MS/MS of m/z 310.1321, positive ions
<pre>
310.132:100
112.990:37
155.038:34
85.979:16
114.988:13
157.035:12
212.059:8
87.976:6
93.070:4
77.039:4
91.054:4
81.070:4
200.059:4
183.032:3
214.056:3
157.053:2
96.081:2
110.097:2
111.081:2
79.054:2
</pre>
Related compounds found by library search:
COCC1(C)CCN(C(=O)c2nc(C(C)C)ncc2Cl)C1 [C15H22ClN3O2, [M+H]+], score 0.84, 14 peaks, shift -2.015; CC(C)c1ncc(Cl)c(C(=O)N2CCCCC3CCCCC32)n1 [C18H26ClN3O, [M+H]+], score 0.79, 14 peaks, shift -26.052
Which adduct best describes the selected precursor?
[M+H]+
Q: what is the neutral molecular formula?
C15H20ClN3O2
Main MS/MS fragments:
212.059 C9H11ClN3O+, 155.038 C7H8ClN2+, 112.990 C4H2ClN2+, 93.070 C7H9+, 77.039 C6H5+
Candidate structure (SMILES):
CC(C)c1ncc(Cl)c(C(=O)N2CCC3(CCOC3)C2)n1
Instrument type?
Bruker timsTOF Pro 2
Collision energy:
20/40/60 eV combined
CCS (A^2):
171.5
